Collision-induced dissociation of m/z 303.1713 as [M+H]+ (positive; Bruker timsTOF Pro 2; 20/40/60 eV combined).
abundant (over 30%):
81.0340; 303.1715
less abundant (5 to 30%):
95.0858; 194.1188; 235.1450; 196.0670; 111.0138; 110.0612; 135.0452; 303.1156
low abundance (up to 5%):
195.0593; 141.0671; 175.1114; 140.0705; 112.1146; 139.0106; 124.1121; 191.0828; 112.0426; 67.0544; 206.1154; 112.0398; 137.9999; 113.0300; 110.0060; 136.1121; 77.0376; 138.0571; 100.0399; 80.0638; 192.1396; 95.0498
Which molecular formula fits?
C17H22N2O3
Can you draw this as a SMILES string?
O=C(NC(C1CC1)C1CC1)C1CC(=O)N(Cc2ccco2)C1
